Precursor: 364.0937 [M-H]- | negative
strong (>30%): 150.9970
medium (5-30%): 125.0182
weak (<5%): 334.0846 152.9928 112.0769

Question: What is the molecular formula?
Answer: C14H18F3N3O3S
Question: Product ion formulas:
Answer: 150.9970 C6H3N2OS-; 125.0182 C5H5N2S-
Question: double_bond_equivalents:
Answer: 6
Question: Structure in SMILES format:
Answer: CC1(C)CN(C(=O)Nc2nc3c(s2)COCC3)CC(C(F)(F)F)O1
Question: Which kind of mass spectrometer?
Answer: Bruker timsTOF Pro 2
Question: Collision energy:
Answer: 40 eV
Question: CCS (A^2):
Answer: 185.0
